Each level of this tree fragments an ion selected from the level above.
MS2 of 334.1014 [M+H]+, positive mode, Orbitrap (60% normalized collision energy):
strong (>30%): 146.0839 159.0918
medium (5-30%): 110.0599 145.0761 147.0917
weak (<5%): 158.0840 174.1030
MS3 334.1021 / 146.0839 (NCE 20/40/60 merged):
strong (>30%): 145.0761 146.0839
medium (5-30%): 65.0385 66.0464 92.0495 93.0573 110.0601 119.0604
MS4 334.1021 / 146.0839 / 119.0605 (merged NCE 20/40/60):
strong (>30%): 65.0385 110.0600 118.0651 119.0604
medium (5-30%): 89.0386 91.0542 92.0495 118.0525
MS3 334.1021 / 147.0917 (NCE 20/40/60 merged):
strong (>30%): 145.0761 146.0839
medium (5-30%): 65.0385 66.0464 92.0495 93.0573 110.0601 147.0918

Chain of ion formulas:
C16H17FN3O2S+, minus C7H7FNO2S gives C9H10N2+, minus C2H3 gives C7H7N2+
C16H17FN3O2S+, minus C7H6FNO2S gives C9H11N2+
1. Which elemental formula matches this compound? C16H16FN3O2S
2. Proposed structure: Cc1ccn2cc(CCNS(=O)(=O)c3ccc(F)cc3)nc2c1
